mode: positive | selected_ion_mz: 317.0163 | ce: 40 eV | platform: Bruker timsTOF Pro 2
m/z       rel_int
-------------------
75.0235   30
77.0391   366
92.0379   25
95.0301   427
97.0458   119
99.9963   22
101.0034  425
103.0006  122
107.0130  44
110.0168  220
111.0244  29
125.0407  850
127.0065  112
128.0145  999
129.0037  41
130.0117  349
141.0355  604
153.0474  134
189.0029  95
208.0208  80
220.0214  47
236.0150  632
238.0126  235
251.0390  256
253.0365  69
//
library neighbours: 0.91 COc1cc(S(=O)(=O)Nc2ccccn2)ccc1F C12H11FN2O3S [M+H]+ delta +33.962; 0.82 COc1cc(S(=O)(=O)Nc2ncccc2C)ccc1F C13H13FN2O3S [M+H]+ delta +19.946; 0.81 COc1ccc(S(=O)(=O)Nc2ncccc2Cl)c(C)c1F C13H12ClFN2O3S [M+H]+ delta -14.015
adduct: [M+H]+
formula: C12H10ClFN2O3S
precursor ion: C12H11ClFN2O3S+
fragments: 125.0407 C7H6FO+, 95.0301 C6H4F+, 77.0391 C6H5+
smiles: COc1cc(S(=O)(=O)Nc2ccc(Cl)cn2)ccc1F
